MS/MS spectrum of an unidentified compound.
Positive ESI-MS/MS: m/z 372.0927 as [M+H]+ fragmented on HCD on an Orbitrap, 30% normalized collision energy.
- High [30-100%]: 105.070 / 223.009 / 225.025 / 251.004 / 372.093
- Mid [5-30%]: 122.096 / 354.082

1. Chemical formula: C19H18ClN3OS
2. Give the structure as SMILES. O=C(Cc1csc(Nc2cccc(Cl)c2)n1)NCCc1ccccc1
